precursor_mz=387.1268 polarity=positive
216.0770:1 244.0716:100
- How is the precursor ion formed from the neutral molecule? [M+H]+
- Neutral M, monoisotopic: 386.1190
- Neutral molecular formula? C19H16F2N4O3
- Assigned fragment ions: 244.0716 C12H10N3O3+
- Connectivity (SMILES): O=C(Cn1cc(-c2nc(C3CC3)no2)ccc1=O)NCc1ccc(F)cc1F
- Instrument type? Orbitrap ID-X
- CE: 15% (normalized)
